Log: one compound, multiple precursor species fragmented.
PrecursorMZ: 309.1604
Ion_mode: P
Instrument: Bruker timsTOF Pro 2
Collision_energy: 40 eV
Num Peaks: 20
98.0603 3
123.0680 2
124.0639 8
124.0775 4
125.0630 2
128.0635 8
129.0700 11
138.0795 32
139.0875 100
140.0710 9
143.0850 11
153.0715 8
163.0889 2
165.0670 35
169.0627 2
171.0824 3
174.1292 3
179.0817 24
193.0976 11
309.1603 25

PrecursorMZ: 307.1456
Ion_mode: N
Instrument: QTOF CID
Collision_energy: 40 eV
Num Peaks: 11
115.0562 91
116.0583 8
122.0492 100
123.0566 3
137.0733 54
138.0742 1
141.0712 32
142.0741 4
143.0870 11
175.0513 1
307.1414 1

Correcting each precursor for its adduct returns 308.1531 from 309.1604 as [M+H]+; 308.1529 from 307.1456 as [M-H]-.
From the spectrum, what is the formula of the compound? C19H20N2O2
Main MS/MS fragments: from the [M-H]- precursor, 143.0870 C11H11-, 141.0712 C11H9-, 137.0733 C7H9N2O-, 122.0492 C6H6N2O-, 115.0562 C9H7-
SMILES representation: Cc1cc(=O)n(C)cc1NC(=O)C1CC12CCc1ccccc12
